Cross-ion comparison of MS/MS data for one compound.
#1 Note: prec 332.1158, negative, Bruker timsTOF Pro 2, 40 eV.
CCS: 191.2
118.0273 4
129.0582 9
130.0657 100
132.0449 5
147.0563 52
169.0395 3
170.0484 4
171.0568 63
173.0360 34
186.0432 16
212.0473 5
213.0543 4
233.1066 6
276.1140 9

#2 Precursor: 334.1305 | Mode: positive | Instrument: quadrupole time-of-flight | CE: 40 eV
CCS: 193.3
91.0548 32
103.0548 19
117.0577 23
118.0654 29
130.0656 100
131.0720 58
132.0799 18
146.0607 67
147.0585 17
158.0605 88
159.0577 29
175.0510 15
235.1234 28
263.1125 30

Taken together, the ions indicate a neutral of 333.1231 from 332.1158 as [M-H]-; 333.1232 from 334.1305 as [M+H]+.
formula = C18H15N5O2
fragments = from the [M-H]- precursor, 276.1140 C17H14N3O-; 212.0473 C11H6N3O2-; 173.0360 C9H5N2O2-; 171.0568 C10H7N2O-; 147.0563 C8H7N2O-
smiles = c1(C)cccc(-n2cc(C(=O)Nc3ccc4c(c3)C(=O)NC4)nn2)c1
